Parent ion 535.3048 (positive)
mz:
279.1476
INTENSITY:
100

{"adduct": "[2M+Na]+", "formula": "C16H20N2O", "instrument": "Bruker timsTOF Pro 2", "collision_energy": "stepped 20/40/60 eV", "ccs": "226.5"}
